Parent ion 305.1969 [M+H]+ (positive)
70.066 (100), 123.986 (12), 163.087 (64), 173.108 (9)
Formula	C16H24N4O2
Fragments	163.087 C9H11N2O+, 70.066 C4H8N+
Rdbe	7
Smiles	CCC(=O)N1CCC(NC(=O)Nc2c(C)cc(C)nc2C)C1
Instrument	Bruker timsTOF Pro 2
Collision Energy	60 eV
Ccs	247.0
